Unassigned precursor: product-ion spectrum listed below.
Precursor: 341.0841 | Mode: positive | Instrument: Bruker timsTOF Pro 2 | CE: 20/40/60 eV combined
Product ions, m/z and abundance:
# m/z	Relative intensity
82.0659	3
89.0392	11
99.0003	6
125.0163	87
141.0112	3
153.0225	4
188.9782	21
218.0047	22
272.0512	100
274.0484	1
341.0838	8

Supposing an [M+H]+ ion, M works out to 341.0841 - 1.0073 = 340.0768 Da.
Accurate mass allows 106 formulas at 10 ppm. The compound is C14H17ClN4O2S (+2.2 ppm, 8 rings plus double bonds).
Fragment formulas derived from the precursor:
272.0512 C12H15ClNO2S+, loss of C2H3N3
218.0047 C8H9ClNO2S+, loss of C6H9N3
188.9782 C7H6ClO2S+, loss of C7H12N4
153.0225 C5H5N4S+, loss of C9H13ClO2
89.0392 C7H5+, loss of C7H13ClN4O2S
Fragmentation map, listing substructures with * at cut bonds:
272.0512 *C1CCCN(S(=O)(=O)c2c(C)cccc2Cl)C1
188.9782 *S(=O)(=O)c1c(C)cccc1Cl
89.0392 *c1cccc(C)c1*
Final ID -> Cc1cccc(Cl)c1S(=O)(=O)N1CCCC(n2ccnn2)C1 | C14H17ClN4O2S
